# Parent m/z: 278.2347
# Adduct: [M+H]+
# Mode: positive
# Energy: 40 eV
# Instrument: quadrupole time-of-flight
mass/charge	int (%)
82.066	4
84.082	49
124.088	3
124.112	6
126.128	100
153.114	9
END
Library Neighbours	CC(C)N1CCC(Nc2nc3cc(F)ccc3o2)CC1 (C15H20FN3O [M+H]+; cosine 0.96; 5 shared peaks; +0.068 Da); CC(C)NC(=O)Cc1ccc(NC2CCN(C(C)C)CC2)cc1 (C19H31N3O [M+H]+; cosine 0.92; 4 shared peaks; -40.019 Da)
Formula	C15H27N5
Precursor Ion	C15H28N5+
Smiles	CC(C)N1CCC(N(C)c2ccnc(N(C)C)n2)CC1
